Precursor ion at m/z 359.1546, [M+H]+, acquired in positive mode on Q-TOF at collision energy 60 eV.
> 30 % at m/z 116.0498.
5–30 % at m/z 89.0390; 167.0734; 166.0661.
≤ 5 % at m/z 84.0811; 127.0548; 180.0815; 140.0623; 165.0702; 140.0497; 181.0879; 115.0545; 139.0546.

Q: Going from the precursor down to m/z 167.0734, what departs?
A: C6H14N3O2S
Q: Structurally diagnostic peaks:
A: 84.0811 = tetrahydropyridinium (piperidine type)
Q: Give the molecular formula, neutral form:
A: C18H22N4O2S
Q: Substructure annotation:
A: nitrile, sulfonamide, benzene ring, piperidine, pyrazole
Q: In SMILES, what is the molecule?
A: c1ccc(Cn2nc(C)c(S(=O)(=O)N3CCCCC3)c2C)c(C#N)c1
